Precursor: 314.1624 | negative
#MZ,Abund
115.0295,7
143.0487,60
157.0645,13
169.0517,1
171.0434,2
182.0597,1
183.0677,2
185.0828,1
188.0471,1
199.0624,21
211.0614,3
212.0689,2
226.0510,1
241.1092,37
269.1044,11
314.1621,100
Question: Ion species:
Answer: [M-H]-
Question: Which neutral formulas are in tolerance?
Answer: C16H21N5O2 (+0.5 ppm), C15H26ClN3O2 (-5.3 ppm), C8H26ClN9S (-7.5 ppm); 23 CHNOPSFCl formulas within 10 ppm
Question: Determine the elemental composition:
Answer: C16H21N5O2
Question: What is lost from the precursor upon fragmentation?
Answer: C2H7N (dimethylamine or ethylamine) to 269.1044
Question: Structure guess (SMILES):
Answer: CCCN(CC(=O)N(C)C)C(=O)c1ccc(-c2ncn[nH]2)cc1
Question: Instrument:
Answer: Bruker timsTOF Pro 2
Question: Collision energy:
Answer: stepped 20/40/60 eV
Question: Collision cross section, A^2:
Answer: 185.7
